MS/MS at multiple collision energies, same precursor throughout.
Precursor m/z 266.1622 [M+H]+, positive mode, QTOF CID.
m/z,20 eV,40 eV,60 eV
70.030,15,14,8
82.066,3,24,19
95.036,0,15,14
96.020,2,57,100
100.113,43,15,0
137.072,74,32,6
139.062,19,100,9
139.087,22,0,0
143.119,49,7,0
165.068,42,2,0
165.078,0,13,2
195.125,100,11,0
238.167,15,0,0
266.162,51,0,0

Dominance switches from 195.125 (C9H15N4O+) to 96.020 (C3H2N3O+) across the collision energy range.
- Annotate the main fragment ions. 238.167 C11H20N5O+, 195.125 C9H15N4O+, 165.078 C7H9N4O+, 143.119 C7H15N2O+, 139.087 C7H11N2O+, 139.062 C5H7N4O+, 137.072 C7H9N2O+, 100.113 C6H14N+
- Write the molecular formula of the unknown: C12H19N5O2
- Best-matching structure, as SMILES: CC(C)CN1CCN(C(=O)c2c[nH]nn2)C(C)C1=O
